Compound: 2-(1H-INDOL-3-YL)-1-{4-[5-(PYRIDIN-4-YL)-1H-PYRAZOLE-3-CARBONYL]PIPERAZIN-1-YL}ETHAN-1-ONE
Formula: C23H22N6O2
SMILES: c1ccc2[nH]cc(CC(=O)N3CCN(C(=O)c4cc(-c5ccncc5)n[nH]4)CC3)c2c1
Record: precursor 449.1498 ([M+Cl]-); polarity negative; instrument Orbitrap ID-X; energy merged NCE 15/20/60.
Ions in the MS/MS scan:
41.998 / 13 [CNO-], 66.034 / 32 [C4H4N-], 144.056 / 44 [C8H6N3-], 170.072 / 11, 199.087 / 9 [C12H11N2O-], 213.078 / 10 [C11H9N4O-], 242.093 / 4 [C13H12N3O2-], 242.130 / 2 [C14H16N3O-], 256.120 / 63 [C13H14N5O-], 413.173 / 100 [C23H21N6O2-]
